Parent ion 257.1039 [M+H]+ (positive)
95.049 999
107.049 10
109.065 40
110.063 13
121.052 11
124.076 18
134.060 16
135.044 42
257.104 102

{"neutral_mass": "256.0960", "formula": "C13H12N4O2", "fragments": "109.065 C7H9O+, 95.049 C6H7O+", "smiles": "Cc1ccc(CCc2nc(-c3cnccn3)no2)o1", "name": "2-{5-[2-(5-methylfuran-2-yl)ethyl]-1,2,4-oxadiazol-3-yl}pyrazine", "instrument": "Bruker timsTOF Pro 2", "collision_energy": "20 eV", "ccs": "153.4"}
